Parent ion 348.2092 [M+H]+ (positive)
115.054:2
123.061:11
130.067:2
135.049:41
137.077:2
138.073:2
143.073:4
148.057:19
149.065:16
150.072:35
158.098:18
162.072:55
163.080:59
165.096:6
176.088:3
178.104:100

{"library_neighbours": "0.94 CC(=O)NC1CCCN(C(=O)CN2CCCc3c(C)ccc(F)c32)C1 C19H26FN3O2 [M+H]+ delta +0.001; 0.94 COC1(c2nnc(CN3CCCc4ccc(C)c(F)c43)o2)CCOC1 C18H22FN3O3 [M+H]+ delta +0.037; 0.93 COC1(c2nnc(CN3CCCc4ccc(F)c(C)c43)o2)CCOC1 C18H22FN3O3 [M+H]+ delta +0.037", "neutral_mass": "347.2009", "formula": "C19H26FN3O2", "fragments": "178.104 C11H13FN+, 163.080 C10H10FN+, 162.072 C10H9FN+", "smiles": "c1cc(C)c2c(c1F)N(CC(=O)NC1CCN(C(C)=O)CC1)CCC2", "instrument": "Bruker timsTOF Pro 2", "collision_energy": "60 eV", "ccs": "177.2"}
